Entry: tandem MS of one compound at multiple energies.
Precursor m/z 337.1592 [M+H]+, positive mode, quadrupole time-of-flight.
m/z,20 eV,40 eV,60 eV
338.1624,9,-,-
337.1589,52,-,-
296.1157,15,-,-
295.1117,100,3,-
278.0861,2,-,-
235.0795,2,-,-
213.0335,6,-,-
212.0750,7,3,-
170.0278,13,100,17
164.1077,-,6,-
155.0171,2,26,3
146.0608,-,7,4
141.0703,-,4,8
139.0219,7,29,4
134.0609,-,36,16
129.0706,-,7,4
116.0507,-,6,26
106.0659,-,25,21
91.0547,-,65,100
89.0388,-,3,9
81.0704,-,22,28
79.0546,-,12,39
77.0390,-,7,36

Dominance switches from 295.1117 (C14H19N2O3S+) to 91.0547 (C7H7+) across the collision energy range.
Q: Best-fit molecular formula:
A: C17H24N2O3S
Q: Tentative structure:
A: N(Cc1cccc(S(=O)(=O)NC(C)C)c1)C(=O)C1CC=CCC1
